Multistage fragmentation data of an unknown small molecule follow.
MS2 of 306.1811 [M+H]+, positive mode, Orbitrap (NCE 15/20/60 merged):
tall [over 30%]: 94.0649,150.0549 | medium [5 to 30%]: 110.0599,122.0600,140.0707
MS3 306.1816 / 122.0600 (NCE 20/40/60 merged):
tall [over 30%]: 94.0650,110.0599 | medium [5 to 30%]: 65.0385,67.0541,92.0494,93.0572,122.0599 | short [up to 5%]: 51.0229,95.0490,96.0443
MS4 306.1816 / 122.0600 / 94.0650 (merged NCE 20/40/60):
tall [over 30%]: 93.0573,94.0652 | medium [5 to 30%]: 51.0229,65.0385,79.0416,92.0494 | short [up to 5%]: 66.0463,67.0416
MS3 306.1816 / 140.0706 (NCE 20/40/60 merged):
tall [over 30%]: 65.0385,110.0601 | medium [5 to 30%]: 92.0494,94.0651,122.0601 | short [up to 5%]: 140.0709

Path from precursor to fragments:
C16H24N3O3+, minus C9H16N2O2 gives C7H8NO+, minus CO gives C6H8N+
C16H24N3O3+, minus C9H14N2O gives C7H10NO2+
Question: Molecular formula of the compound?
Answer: C16H23N3O3
Question: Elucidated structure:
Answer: Cc1ccn(CC(=O)N2CCNC(=O)C2CC(C)C)c(=O)c1
